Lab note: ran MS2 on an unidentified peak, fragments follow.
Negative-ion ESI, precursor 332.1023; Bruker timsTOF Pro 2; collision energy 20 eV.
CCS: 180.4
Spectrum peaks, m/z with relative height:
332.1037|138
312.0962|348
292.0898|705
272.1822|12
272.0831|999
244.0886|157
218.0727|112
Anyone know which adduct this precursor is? [M-H]-
What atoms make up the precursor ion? C17H13F3N3O-
Based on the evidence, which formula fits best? C17H14F3N3O
Inferred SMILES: O=C(CCC(F)(F)F)Nc1ccc(-n2ncc3ccccc32)cc1
